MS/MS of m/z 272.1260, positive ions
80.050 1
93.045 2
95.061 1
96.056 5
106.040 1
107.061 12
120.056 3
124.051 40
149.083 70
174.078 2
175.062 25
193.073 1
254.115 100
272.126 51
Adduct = [M+H]+
Neutral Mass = 271.1182
Formula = C12H13N7O
Fragments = 254.115 C12H12N7+; 175.062 C8H7N4O+; 149.083 C7H9N4+; 124.051 C5H6N3O+; 96.056 C4H6N3+
Smiles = Cc1cc(C)n2nc(C(=O)Nc3ccn(C)n3)nc2n1
Instrument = Bruker timsTOF Pro 2
Collision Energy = stepped 20/40/60 eV
Ccs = 163.0
